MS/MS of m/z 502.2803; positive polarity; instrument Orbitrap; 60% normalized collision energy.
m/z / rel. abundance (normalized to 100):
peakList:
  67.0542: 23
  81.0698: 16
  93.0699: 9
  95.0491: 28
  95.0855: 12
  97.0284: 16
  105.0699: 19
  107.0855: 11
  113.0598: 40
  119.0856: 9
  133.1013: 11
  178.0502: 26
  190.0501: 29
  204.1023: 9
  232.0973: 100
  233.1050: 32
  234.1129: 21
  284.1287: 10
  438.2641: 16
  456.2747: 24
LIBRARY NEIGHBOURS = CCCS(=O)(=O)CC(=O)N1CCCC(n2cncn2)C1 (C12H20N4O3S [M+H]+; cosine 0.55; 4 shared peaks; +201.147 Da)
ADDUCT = [M+H]+
CANDIDATE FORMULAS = C15H37F5N9O2P (+0.4 ppm), C28H39NO7 (+0.7 ppm), C21H45ClFN5OS2 (-1.6 ppm), C29H35N5O3 (-1.9 ppm); 70 CHNOPSFCl formulas within 5 ppm
FORMULA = C28H39NO7
PRECURSOR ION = C28H40NO7+
FRAGMENTS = 233.1050 C13H15NO3+, 232.0973 C13H14NO3+, 113.0598 C6H9O2+
CLASS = Amino acids, peptides, and analogues
NP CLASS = Terpenoids > Pseudoalkaloids
SMILES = CC(C)C(C(=O)O)N1Cc2c(cc(O)c3c2OC2(C3)C(C)CCC3C(C)(C)C(O)C(O)CC32C)C1=O
